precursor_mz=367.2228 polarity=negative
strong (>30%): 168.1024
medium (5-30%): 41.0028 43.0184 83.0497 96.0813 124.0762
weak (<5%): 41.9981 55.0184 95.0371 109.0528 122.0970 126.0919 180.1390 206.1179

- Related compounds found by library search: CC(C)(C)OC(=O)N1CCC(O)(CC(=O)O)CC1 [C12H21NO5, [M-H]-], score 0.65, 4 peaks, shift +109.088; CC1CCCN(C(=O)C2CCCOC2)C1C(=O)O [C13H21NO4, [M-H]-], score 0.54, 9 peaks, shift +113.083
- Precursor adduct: [M-H]-
- Monoisotopic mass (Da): 368.2311
- Assigned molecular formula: C19H32N2O5
- Which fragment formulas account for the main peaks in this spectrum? 168.1024 C9H14NO2-, 124.0762 C7H10NO-, 83.0497 C5H7O-, 43.0184 C2H3O-, 41.0028 C2HO-
- Candidate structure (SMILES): CCCC(NC(C)C(=O)N1C(C(=O)O)CC2CCCCC21)C(=O)OCC
- Record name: Perindopril
- Instrument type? Orbitrap ID-X
- Energy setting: NCE 60%
